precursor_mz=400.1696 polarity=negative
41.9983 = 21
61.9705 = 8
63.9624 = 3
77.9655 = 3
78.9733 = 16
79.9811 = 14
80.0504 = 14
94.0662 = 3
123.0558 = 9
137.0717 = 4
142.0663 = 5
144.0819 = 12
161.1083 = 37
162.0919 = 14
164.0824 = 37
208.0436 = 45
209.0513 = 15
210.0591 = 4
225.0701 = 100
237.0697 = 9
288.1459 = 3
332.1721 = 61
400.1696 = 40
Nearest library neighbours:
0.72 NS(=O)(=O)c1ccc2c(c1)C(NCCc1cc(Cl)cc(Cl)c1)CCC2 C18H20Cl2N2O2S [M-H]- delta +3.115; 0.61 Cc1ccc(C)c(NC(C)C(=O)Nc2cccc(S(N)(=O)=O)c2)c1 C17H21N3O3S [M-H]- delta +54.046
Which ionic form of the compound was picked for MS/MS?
[M-H]-
Neutral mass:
401.1773
Which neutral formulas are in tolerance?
C21H27N3O3S (-1.1 ppm), C19H21F2N7O (-1.7 ppm), C12H27N5O10 (+2.7 ppm), C12H26F2N7O4P (+4.2 ppm); 48 CHNOPSFCl formulas within 5 ppm
Best-fit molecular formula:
C21H27N3O3S
Structure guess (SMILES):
CN(C)C(=O)c1cccc(CCNC2CCCc3ccc(S(N)(=O)=O)cc32)c1
MS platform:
Orbitrap ID-X, MSn scans merged into one pseudo-MS2
Energy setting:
stepped or merged NCE 20/40/45/60
